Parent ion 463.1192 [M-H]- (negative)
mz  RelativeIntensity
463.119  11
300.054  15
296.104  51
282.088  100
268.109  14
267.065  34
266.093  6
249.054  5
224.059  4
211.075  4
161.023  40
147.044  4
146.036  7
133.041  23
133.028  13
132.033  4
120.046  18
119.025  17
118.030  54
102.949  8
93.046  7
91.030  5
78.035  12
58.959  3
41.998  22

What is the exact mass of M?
464.1251
Elemental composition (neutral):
C24H21ClN4O4
Can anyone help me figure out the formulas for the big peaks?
296.104 C16H14N3O3-, 282.088 C15H12N3O3-, 268.109 C15H14N3O2-, 146.036 C7H4N3O-, 41.998 CNO-
Proposed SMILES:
COc1ccc(Cn2c(=O)c3ncccc3n(CC(=O)NCc3ccccc3Cl)c2=O)cc1
Instrument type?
Orbitrap ID-X, MSn scans merged into one pseudo-MS2
CE:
NCE 20/30/40/60 merged
